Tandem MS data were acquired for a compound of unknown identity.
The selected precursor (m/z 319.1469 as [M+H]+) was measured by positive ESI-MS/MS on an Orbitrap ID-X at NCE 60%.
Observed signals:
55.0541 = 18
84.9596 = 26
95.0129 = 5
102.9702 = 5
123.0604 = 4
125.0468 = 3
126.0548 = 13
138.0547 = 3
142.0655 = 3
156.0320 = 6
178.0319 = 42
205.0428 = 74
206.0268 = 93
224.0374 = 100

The [M+H]+ assignment implies a neutral mass of 319.1469 - 1.0073 = 318.1396 Da.
24 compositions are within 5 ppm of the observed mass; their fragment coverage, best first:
C17H22N2O2S -1.8 ppm, 65%
C8H24FN6O2PS -2.2 ppm, 59%
C11H21F3N2O5 -2.0 ppm, 57%
C9H24ClFN6OS -2.7 ppm, 48%
Of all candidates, C17H22N2O2S explains the product ions best (-1.8 ppm, RDBE 8).
Breaking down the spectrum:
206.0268 C10H8NO2S+, loss of C7H15N
205.0428 C10H9N2OS+, loss of C7H14O
178.0319 C9H8NOS+, loss of C8H15NO
55.0541 C4H7+, loss of C13H16N2O2S
Pieces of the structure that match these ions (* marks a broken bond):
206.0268 *C(=O)c1c(C)sc2ccn(C)c(=O)c12
178.0319 *c1c(C)sc2ccn(C)c(=O)c12
The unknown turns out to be N-CYCLOHEPTYL-2,5-DIMETHYL-4-OXO-4H,5H-THIENO[3,2-C]PYRIDINE-3-CARBOXAMIDE; its formula is C17H22N2O2S and its SMILES is Cc1sc2ccn(C)c(=O)c2c1C(=O)NC1CCCCCC1.
